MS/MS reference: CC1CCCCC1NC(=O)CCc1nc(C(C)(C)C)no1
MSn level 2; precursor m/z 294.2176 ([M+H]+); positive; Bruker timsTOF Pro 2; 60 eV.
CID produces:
strong (>30%): 100.0402 72.0447 [C3H6NO+] 82.0291 [C4H4NO+]
medium (5-30%): 97.1018 [C7H13+] 69.0704 [C5H9+]
CCS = 178.3
